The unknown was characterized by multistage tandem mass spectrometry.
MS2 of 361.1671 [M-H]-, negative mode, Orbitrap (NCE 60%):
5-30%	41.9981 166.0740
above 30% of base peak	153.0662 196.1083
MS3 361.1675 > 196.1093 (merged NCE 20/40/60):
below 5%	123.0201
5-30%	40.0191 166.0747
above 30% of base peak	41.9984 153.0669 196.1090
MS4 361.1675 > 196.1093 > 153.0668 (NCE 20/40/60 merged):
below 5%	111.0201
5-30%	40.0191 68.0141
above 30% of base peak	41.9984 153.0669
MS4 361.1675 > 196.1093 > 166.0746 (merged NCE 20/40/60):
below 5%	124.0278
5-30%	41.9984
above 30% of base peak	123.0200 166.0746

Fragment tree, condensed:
C18H22FN4O3- -(C9H8FNO)-> C9H14N3O2- -(C2H5N)-> C7H9N2O2-
C18H22FN4O3- -(C9H8FNO)-> C9H14N3O2- -(CH4N)-> C8H10N2O2-
Top-ranked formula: C18H23FN4O3. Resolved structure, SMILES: CCc1ccc(NC(=O)N2CCC3(C2)NC(=O)N(C(C)C)C3=O)cc1F.
